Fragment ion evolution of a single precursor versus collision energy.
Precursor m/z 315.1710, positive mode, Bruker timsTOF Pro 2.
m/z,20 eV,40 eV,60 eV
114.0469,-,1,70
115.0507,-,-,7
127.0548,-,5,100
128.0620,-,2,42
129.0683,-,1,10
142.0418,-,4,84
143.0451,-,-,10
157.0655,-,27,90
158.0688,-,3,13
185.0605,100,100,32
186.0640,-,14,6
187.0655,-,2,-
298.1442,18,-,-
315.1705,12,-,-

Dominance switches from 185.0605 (C12H9O2+) to 127.0548 (C10H7+) across the collision energy range.
Q: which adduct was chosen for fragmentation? [M+H]+. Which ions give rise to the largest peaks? 298.1442 C18H20NO3+, 185.0605 C12H9O2+, 157.0655 C11H9O+, 142.0418 C10H6O+, 127.0548 C10H7+, 114.0469 C9H6+. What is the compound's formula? C18H22N2O3. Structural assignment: c1cc(OC)c2ccccc2c1C(=O)NCC1(N)CCOCC1. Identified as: N-[(4-aminooxan-4-yl)methyl]-4-methoxynaphthalene-1-carboxamide.
